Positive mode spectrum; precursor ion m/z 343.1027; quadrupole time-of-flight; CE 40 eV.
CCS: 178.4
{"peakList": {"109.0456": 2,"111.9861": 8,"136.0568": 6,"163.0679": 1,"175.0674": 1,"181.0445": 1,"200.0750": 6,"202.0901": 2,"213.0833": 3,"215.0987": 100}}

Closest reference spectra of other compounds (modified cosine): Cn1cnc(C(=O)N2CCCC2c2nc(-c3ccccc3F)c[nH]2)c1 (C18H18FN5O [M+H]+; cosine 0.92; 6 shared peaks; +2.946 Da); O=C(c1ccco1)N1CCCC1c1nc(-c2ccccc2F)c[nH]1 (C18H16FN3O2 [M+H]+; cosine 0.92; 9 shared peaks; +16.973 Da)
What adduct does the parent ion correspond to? [M+H]+
Formula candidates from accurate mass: C17H15FN4OS (+1.1 ppm), C10H23N4O3PS2 (+1.5 ppm), C12H10N10O3 (+4.9 ppm), C13H24Cl2N2O2S (+5.5 ppm), C15H25Cl2FOS (-9.6 ppm); 89 CHNOPSFCl formulas within 10 ppm
Determine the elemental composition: C17H15FN4OS
Label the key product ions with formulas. 215.0987 C13H12FN2+; 213.0833 C13H10FN2+; 200.0750 C12H9FN2+; 111.9861 C4H2NOS+
Total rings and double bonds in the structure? 12
Proposed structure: O=C(c1cscn1)N1CCCC1c1nc(-c2ccccc2F)c[nH]1
